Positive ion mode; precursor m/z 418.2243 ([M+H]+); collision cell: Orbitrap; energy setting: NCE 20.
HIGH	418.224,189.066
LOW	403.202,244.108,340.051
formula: C24H27N5O2
fragments: 403.202 C23H25N5O2+, 189.066 C10H9N2O2+
neutral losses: CH3 (a methyl radical) to 403.202
smiles: COc1c2ccc(C(=O)N3CC(n4c(C(C)(C)C)nc5ccccc54)C3)cc2nn1C
